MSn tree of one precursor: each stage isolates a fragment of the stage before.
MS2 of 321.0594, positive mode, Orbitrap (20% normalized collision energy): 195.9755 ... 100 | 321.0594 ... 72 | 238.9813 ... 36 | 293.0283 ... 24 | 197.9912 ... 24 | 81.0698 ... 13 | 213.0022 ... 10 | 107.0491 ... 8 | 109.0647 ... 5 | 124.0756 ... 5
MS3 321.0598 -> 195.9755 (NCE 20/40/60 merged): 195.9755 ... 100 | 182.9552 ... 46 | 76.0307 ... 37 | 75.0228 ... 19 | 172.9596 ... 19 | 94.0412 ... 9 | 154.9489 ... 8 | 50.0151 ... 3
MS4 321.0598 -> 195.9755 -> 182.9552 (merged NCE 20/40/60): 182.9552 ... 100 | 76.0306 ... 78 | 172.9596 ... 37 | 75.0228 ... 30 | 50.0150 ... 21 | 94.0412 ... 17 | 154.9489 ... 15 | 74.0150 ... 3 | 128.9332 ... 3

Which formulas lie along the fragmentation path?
C15H18BrN2O+ -(C7H11NO)-> C8H7BrN+
ADDUCT: [M+H]+
FORMULA: C15H17BrN2O
SMILES: c1cc(C(C)=NNC(=O)C2CC23CCC3)ccc1Br
